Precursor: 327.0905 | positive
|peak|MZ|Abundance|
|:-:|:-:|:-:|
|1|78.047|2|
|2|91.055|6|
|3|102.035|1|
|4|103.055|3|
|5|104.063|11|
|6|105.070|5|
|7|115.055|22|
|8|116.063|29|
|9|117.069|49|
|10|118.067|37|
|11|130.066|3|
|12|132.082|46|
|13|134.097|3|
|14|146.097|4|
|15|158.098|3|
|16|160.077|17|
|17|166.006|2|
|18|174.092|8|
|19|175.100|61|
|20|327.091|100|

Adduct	[M+H]+
Formula	C18H15ClN2O2
Precursor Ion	C18H16ClN2O2+
Smiles	N#Cc1ccc(OCC(=O)N2CCc3ccccc3C2)c(Cl)c1
Instrument	Bruker timsTOF Pro 2
Collision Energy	20/40/60 eV combined
Ccs	180.8
